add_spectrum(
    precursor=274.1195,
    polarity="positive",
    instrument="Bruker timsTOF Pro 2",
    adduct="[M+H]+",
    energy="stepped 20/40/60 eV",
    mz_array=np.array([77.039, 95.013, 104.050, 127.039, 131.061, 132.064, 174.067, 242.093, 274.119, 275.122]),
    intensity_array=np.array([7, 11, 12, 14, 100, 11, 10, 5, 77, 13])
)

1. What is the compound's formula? C14H15N3O3
2. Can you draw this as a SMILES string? COC(=O)C1(C(=O)NCc2nc3ccccc3[nH]2)CC1
3. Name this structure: methyl 1-{[(1H-1,3-benzodiazol-2-yl)methyl]carbamoyl}cyclopropane-1-carboxylate
